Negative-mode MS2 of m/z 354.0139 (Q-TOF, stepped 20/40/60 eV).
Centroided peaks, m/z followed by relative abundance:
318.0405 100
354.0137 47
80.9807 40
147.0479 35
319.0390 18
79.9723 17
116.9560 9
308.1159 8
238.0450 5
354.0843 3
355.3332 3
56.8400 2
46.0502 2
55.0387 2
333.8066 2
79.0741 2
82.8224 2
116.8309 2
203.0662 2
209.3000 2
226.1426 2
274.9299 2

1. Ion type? [M-H]-
2. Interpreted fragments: 318.0405 C14H12N3O2S2-, 80.9807 C4HS-, 79.9723 C4S-
3. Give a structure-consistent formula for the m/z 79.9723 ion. C4S-
4. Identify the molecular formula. C14H14ClN3O2S2
5. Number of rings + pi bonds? 9
6. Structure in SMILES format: Cn1nc(CCNS(=O)(=O)c2ccc(Cl)s2)c2ccccc21
